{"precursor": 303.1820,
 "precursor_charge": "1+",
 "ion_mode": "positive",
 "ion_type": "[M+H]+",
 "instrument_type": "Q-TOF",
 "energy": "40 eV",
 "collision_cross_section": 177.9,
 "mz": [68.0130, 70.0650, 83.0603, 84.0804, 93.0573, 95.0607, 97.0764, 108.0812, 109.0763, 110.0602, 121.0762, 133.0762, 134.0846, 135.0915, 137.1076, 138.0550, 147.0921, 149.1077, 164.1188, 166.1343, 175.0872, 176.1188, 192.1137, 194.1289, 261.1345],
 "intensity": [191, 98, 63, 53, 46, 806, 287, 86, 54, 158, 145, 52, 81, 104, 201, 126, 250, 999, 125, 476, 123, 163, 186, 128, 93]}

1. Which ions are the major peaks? 192.1137 C10H14N3O+, 166.1343 C9H16N3+, 149.1077 C9H13N2+, 147.0921 C9H11N2+, 137.1076 C8H13N2+, 97.0764 C5H9N2+, 95.0607 C5H7N2+, 68.0130 C3H2NO+
2. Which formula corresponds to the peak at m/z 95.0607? C5H7N2+
3. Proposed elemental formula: C16H22N4O2
4. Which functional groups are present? amide, piperidine, pyrazole
5. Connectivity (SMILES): n1[nH]c(C)cc1C1CCCN(C(=O)c2cc(C(C)C)no2)C1
